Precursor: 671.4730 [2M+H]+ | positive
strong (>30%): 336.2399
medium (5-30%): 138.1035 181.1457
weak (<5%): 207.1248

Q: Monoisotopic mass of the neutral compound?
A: 335.2321
Q: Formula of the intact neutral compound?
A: C17H29N5O2
Q: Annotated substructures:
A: urea
Q: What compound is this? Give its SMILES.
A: C1(C)(C)COC(CNC(=O)N2CCn3c(C(C)C)nnc3C2C)C1
Q: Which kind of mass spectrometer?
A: Bruker timsTOF Pro 2
Q: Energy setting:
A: 60 eV
Q: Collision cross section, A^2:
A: 265.8
